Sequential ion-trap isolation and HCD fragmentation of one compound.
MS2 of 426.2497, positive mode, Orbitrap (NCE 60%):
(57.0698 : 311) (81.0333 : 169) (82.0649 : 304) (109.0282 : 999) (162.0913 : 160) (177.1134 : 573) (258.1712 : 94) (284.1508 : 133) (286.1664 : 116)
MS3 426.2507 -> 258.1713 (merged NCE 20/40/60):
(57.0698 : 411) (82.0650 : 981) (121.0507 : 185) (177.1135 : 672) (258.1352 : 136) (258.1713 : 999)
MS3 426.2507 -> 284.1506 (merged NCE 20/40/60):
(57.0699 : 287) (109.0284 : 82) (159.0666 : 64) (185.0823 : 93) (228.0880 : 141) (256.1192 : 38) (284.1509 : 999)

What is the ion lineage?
C23H32N5O3+ -(C9H12O3)-> C14H20N5+
C23H32N5O3+ -(C8H14O2)-> C15H18N5O+
1. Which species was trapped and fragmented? [M+H]+
2. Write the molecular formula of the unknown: C23H31N5O3
3. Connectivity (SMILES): CC(C)OCc1ccc(C(=O)N2CCC(c3nnc4ccc(C(C)(C)C)nn34)CC2)o1
